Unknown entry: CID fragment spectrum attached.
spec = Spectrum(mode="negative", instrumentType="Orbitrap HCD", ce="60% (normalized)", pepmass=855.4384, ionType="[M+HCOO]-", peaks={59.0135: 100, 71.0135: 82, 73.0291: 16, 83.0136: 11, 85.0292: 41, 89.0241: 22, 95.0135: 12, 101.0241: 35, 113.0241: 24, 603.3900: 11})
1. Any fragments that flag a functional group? 113.0241 = hexuronic-acid or hexose ring fragment, 59.0135 = acetate or sugar cross-ring ion
2. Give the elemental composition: C42H66O15
3. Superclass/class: Prenol lipids / Terpene glycosides
4. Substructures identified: carboxylic acid, ester, alcohol, glycoside
5. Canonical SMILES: CC1CCC2(C(=O)OC3OC(CO)C(O)C(O)C3O)CCC3(C(=O)O)C(=CCC4C5(C)CCC(OC6OC(CO)C(O)C(O)C6O)C(C)(C)C5CCC43C)C2C1C
6. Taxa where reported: Tetraena coccinea, Tetraena gaetula, Guettarda platypoda, Mussaenda pubescens, among others
